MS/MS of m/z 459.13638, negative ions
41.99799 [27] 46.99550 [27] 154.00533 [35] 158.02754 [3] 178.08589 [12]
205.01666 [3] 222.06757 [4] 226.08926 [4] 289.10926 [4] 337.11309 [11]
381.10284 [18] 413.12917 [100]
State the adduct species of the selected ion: [M+HCOO]-
Possible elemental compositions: C19H27ClN2O4S (+0.4 ppm), C12H26F3N2O8P (+0.7 ppm), C16H22N4O9 (-1.2 ppm); 91 CHNOPSFCl formulas within 5 ppm
From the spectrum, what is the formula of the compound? C19H27ClN2O4S
Neutral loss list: CH2O2 (formic acid from the adduct) to 413.12917
Does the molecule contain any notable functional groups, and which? ester; amide; methoxy; thioether; benzene ring; aryl chloride
What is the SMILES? COC(=O)C(CCSC)NC(=O)C(CC(C)C)NC(=O)c1ccc(Cl)cc1
Instrument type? Orbitrap ID-X, MSn scans merged into one pseudo-MS2
CE: merged NCE 15/20/40/60
